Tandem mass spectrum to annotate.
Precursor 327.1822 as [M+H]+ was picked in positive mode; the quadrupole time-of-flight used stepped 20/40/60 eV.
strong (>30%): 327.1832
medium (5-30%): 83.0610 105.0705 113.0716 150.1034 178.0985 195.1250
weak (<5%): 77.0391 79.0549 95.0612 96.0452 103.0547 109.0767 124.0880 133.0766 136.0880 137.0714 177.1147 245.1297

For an [M+H]+ ion, the uncharged species has mass 327.1822 - 1.0073 = 326.1749 Da.
A 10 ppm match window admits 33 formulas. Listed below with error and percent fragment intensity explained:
C15H23FN4O3 -1.5 ppm, 97%
C18H22N4O2 +2.0 ppm, 99%
C11H19FN10O +6.7 ppm, 97%
C15H26N4O2S -8.3 ppm, 97%
Rather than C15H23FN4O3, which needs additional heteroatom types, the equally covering C18H22N4O2 is selected (+2.0 ppm, RDBE 10).
Interpretation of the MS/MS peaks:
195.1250 C9H15N4O+, loss of C9H8O
178.0985 C9H12N3O+, loss of C9H11NO
150.1034 C8H12N3+, loss of C10H11NO2
105.0705 C8H9+, loss of C10H14N4O2
83.0610 C4H7N2+, loss of C14H16N2O2
Likely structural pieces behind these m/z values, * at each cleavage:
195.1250 *NC1CCC(=O)NC1c1cncn1C
178.0985 *C1CCC(=O)NC1c1cncn1C
105.0705 *Cc1cccc(C)c1
83.0610 *c1cncn1C
The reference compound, C1CC(=O)NC(c2cncn2C)C1NC(=O)Cc1cccc(C)c1, has the formula C18H22N4O2.
